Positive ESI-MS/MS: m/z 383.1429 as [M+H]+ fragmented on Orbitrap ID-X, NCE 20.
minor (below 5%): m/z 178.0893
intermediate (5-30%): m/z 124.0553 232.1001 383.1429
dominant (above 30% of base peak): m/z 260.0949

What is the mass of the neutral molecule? 382.1363. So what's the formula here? C18H23FN2O4S. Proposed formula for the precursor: C18H24FN2O4S+. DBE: 8. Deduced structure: CS(=O)(=O)CC1CCCN(C(=O)C2CC(=O)N(c3cccc(F)c3)C2)C1.
